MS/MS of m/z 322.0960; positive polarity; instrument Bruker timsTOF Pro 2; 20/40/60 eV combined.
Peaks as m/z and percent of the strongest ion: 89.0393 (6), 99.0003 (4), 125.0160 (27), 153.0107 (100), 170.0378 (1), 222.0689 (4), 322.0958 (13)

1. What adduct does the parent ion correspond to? [M+H]+
2. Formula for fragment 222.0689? C12H13ClNO+
3. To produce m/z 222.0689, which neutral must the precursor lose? C3H4N2O2
4. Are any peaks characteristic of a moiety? 125.0160 = chlorobenzyl
5. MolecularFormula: C15H16ClN3O3
6. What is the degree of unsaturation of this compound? 9
7. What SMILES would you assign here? Cc1ccc(C(=O)NC2COCC2Oc2cn[nH]c2)c(Cl)c1
8. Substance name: 2-chloro-4-methyl-N-[(3S,4S)-4-(1H-pyrazol-4-yloxy)oxolan-3-yl]benzamide
